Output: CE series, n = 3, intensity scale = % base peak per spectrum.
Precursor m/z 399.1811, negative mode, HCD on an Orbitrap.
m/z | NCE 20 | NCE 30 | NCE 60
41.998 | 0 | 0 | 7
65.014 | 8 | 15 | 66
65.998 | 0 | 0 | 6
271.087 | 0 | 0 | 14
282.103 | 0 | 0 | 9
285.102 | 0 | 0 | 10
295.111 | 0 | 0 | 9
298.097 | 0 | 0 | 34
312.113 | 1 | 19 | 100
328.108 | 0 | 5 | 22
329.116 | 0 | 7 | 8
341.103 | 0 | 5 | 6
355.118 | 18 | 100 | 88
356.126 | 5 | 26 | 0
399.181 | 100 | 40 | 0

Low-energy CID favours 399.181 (C24H23N4O2-), whereas high-energy CID favours 312.113 (C20H14N3O-).
{"adduct": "[M-H]-", "fragments": "356.126 C21H16N4O2-; 355.118 C21H15N4O2-; 328.108 C20H14N3O2-; 312.113 C20H14N3O-; 271.087 C18H11N2O-; 65.014 C3HN2-", "formula": "C24H24N4O2", "smiles": "Cc1[nH]nc2c1C(c1cc(CO)cc(-c3ccccc3)c1)(C(C)C)C(C#N)=C(N)O2", "name": "SHIN1"}
